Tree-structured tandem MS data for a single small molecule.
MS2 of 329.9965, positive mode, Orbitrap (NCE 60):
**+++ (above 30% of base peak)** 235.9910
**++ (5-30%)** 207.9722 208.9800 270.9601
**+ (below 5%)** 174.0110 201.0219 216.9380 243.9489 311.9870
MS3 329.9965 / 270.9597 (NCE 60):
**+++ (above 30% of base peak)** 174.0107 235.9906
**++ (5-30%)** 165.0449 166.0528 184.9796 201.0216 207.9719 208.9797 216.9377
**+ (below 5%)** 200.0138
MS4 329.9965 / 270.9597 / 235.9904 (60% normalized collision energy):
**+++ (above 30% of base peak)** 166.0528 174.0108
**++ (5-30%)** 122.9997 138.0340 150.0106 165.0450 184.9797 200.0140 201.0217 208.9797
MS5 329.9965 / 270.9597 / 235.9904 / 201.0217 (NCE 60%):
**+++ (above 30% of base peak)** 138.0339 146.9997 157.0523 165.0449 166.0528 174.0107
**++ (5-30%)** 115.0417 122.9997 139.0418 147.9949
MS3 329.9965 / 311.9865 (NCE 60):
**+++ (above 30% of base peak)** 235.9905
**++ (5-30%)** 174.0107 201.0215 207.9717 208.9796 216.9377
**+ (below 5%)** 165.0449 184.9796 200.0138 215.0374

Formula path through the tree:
C13H11Cl3N3O+, minus C2H5NO gives C11H6Cl3N2+, minus Cl gives C11H6Cl2N2+, minus Cl gives C11H6ClN2+
C13H11Cl3N3O+, minus H2O gives C13H9Cl3N3+
Adduct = [M+H]+
Formula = C13H10Cl3N3O
Smiles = CNC(=O)c1ccc(-c2cc(Cl)cc(Cl)c2Cl)c(N)n1
